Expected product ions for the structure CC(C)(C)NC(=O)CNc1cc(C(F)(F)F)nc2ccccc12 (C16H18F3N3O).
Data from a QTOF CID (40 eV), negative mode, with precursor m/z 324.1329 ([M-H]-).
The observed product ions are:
strong (>30%): 196.0382 [C10H5F3N-]
medium (5-30%): 68.9966 [CF3-] 198.0538 [C10H7F3N-] 211.0493 [C10H6F3N2-] 225.0653 [C11H8F3N2-]
weak (<5%): 178.0478 [C10H6F2N-] 251.0456 [C12H6F3N2O-] 324.1351 [C16H17F3N3O-]
